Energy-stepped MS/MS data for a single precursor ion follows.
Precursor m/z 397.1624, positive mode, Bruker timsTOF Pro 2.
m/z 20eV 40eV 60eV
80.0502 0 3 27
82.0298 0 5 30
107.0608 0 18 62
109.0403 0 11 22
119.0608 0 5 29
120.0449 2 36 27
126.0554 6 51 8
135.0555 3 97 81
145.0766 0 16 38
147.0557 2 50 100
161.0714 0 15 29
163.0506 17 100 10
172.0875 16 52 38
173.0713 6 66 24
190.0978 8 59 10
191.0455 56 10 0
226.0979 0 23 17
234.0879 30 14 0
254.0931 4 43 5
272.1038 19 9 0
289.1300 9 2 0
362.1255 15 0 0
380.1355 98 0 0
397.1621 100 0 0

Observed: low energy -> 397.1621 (C19H21N6O4+) base peak; high energy -> 147.0557 (C8H7N2O+) base peak.
What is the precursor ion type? [M+H]+. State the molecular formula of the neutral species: C19H20N6O4. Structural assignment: NC(=O)c1cccnc1N1CCN(C(=O)CCc2nc(-c3ccoc3)no2)CC1.
